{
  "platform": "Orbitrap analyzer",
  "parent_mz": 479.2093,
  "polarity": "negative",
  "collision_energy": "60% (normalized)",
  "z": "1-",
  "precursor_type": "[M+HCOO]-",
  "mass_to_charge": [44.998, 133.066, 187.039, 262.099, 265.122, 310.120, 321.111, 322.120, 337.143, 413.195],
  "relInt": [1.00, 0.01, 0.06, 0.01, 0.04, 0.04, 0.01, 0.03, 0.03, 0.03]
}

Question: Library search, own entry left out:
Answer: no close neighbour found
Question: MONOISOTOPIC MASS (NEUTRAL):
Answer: 434.2105
Question: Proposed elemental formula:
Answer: C24H31FO6
Question: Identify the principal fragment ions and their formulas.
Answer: 413.195 C24H29O6-, 337.143 C21H21O4-, 310.120 C19H18O4-
Question: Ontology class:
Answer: Steroids and steroid derivatives / Hydroxysteroids
Question: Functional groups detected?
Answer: ketone, alcohol, steroid-type tetracycle
Question: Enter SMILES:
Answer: CC1(C)OC2CC3C4CCC5=CC(=O)C=CC5(C)C4(F)C(O)CC3(C)C2(C(=O)CO)O1
Question: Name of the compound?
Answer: Triamcinolone acetonide
